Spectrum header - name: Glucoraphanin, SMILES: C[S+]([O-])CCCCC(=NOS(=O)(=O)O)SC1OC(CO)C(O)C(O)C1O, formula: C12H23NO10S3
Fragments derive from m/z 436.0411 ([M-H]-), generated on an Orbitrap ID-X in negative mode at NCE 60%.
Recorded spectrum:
95.952 100 | 96.960 67 | 74.991 40 | 79.957 16 | 178.018 7 | 59.013 3 | 80.965 2
